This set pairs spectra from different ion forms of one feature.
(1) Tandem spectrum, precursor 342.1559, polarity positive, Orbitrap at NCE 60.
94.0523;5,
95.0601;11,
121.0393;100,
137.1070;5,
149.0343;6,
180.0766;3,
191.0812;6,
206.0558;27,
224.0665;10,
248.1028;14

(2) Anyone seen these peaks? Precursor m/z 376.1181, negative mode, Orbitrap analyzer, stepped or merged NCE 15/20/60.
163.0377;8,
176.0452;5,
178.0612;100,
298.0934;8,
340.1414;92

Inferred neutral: 341.1486 from 342.1559 as [M+H]+, 341.1487 from 376.1181 as [M+Cl]-
What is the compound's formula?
C17H19N5O3
Major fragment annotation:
from the [M+H]+ precursor, 248.1028 C12H14N3O3+; 206.0558 C9H8N3O3+; 191.0812 C10H11N2O2+; 121.0393 C6H5N2O+; 95.0601 C5H7N2+
Top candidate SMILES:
CCCn1c(C(=O)Nc2cccnc2)cc2c(=O)n(C)c(=O)n(C)c21
